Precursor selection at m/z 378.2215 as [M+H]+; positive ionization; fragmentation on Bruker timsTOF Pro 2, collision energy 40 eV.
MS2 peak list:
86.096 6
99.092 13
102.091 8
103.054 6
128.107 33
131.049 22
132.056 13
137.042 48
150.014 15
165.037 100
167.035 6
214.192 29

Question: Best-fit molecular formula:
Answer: C20H31N3O2S
Question: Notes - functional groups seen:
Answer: amide; tertiary amine; piperazine; morpholine; thiophene
Question: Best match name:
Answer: 4-ethyl-2-({4-[2-(3-methylthiophen-2-yl)cyclopropanecarbonyl]piperazin-1-yl}methyl)morpholine
Question: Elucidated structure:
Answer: CCN1CCOC(CN2CCN(C(=O)C3CC3c3sccc3C)CC2)C1
